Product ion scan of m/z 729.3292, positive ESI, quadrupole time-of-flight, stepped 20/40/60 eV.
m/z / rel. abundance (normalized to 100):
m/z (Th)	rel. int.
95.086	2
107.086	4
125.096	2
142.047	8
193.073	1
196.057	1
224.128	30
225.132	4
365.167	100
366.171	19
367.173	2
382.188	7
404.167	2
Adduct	[2M+H]+
Formula	C19H22F2N2O3
Groups	amide; lactam; benzene ring; aryl fluoride
Smiles	C1(C(=O)N2CC(C3CCOCC3)C2)CC(=O)N(c2cc(F)cc(F)c2)C1
